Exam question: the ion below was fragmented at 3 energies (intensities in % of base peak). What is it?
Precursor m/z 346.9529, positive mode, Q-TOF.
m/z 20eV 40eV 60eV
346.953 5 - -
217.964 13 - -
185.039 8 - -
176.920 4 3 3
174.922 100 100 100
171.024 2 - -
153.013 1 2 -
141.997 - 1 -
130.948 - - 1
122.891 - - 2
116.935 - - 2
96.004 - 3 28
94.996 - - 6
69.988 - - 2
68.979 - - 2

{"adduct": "[M+H]+", "fragments": "217.964 C7H9BrNS+, 174.922 C5H4BrS+, 96.004 C5H4S+", "formula": "C11H11BrN2O2S2", "smiles": "s1cc(C(=O)O)nc1CN(C)Cc1cc(Br)cs1"}
